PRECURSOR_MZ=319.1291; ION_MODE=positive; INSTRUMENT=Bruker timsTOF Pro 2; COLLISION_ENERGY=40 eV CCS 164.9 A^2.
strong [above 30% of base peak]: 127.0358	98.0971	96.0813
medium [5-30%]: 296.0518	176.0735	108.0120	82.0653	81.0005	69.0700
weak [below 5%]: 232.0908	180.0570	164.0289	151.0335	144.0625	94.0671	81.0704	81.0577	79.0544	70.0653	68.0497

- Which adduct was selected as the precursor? [M+H]+
- Which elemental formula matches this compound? C14H20F2N2O2S
- What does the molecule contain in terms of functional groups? secondary amine; sulfonamide; benzene ring; piperidine; aryl fluoride
- What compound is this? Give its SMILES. CC1CN(S(C)(=O)=O)CCC1NCc1cc(F)ccc1F
